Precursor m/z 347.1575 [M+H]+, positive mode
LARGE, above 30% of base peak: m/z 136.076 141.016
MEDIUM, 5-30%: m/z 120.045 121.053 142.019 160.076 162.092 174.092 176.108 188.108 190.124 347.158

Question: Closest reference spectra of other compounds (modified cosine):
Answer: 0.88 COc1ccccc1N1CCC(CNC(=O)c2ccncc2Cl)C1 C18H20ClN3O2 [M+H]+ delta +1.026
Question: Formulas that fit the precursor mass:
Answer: C14H23F5N2S (0.0 ppm), C11H27N2O8P (-0.8 ppm), C18H25ClF2O2 (-2.6 ppm), C19H20F2N2O2 (+2.7 ppm), C13H22F4N2O4 (-3.9 ppm); 66 CHNOPSFCl formulas within 10 ppm
Question: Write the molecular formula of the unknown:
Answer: C19H20F2N2O2
Question: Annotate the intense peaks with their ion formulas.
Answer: 176.108 C11H14NO+; 141.016 C7H3F2O+
Question: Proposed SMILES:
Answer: COc1ccccc1N1CCC(CNC(=O)c2ccc(F)cc2F)C1
Question: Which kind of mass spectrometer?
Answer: Bruker timsTOF Pro 2
Question: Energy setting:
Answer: 40 eV
Question: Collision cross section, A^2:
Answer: 178.9
